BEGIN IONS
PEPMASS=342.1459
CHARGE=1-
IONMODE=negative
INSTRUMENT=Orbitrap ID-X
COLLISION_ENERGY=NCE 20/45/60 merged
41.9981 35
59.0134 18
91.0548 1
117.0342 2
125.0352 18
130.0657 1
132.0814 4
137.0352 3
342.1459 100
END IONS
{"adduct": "[M-H]-", "neutral_mass": "343.1532", "formula": "C18H21N3O4", "precursor_ion": "C18H20N3O4-", "fragments": "132.0814 C9H10N-, 125.0352 C5H5N2O2-, 41.9981 CNO-", "groups": "amide, benzene ring, morpholine, pyrimidine", "smiles": "Cc1[nH]c(=O)[nH]c(=O)c1CCC(=O)N1CCOCC1c1ccccc1"}
